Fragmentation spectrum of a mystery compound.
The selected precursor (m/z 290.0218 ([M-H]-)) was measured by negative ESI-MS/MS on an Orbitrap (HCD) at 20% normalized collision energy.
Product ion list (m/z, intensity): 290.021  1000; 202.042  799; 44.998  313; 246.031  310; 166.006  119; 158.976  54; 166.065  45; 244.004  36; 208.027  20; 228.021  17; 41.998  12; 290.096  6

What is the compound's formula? C14H10ClNO4
Rings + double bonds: 10
Propose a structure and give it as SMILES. O=C(O)c1ccccc1Nc1cc(Cl)ccc1C(=O)O
What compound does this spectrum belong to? Lobenzarit
